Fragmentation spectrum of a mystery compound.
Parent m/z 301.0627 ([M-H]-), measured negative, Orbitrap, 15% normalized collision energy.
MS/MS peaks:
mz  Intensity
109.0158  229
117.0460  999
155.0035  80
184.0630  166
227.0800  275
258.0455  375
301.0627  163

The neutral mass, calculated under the [M-H]- assumption, is 301.0627 + 1.0073 = 302.0700 Da.
At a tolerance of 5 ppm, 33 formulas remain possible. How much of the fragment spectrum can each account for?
C11H16ClN4O2P +0.1 ppm, 79%
C12H16Cl2N4O -0.5 ppm, 79%
C11H10N8OS +0.5 ppm, 100%
C9H12FN6O3P +2.4 ppm, 83%
C8H11FN8O2S -3.3 ppm, 87%
Fragment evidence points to C11H10N8OS; deviation +0.5 ppm, 11 rings plus double bonds.
Peak-by-peak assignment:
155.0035 C4H3N4OS-, loss of C7H6N4
109.0158 C3HN4O-, loss of C8H8N4S
The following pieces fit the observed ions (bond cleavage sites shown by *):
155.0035 *SCC(=O)Nc1ncn[nH]1
109.0158 *C(=O)Nc1ncn[nH]1
Identified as O=C(CSc1nnnn1-c1ccccc1)Nc1ncn[nH]1 (molecular formula C11H10N8OS).
